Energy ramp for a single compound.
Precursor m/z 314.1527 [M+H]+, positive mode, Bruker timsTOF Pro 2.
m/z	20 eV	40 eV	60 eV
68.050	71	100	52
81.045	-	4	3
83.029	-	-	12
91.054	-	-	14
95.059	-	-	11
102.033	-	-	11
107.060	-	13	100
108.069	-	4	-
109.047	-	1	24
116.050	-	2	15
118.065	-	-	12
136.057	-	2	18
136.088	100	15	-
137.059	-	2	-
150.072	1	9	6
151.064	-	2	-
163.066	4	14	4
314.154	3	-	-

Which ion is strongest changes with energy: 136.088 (C7H10N3+) at the low end, 107.060 (C6H7N2+) at the high end.
fragments	136.088 C7H10N3+; 107.060 C6H7N2+; 95.059 C5H7N2+; 91.054 C7H7+; 68.050 C4H6N+
formula	C15H16FN7
smiles	n1nnn(-c2cc(C)ccc2F)c1CN1CC(n2cccn2)C1
